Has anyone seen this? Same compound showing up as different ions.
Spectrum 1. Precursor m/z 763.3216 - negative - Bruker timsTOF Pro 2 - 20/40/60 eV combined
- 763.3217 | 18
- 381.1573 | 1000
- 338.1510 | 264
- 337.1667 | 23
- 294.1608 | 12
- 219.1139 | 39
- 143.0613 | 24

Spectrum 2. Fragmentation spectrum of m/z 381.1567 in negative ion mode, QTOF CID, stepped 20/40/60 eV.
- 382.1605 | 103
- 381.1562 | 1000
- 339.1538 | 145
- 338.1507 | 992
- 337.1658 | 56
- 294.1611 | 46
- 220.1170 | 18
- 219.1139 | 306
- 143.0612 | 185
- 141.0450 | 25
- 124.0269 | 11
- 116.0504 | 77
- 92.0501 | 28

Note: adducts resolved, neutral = 382.1644 from 763.3216 as [2M-H]-, 382.1640 from 381.1567 as [M-H]-.
FORMULA: C20H22N4O4
FRAGMENTS: from the [2M-H]- precursor, 381.1573 C20H21N4O4-, 338.1510 C19H20N3O3-
SMILES: NC(=O)c1cc(C(=O)N2C(C(=O)O)CC3CCCCC32)nn1-c1ccccc1
